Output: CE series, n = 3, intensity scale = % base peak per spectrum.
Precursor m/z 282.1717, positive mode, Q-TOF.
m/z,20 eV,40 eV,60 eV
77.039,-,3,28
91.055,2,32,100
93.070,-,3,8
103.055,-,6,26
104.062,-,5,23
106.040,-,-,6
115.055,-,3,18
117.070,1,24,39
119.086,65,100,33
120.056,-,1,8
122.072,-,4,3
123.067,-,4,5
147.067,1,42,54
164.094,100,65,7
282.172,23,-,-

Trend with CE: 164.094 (C7H10N5+) dominant early, 91.055 (C7H7+) dominant late.
ADDUCT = [M+H]+
FRAGMENTS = 164.094 C7H10N5+; 147.067 C7H7N4+; 119.086 C9H11+; 117.070 C9H9+; 115.055 C9H7+; 104.062 C8H8+; 103.055 C8H7+; 91.055 C7H7+
FORMULA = C16H19N5
SMILES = Cc1nc(NC(C)c2ccccc2C)c2cnn(C)c2n1
NAME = 1,6-dimethyl-N-[1-(2-methylphenyl)ethyl]-1H-pyrazolo[3,4-d]pyrimidin-4-amine
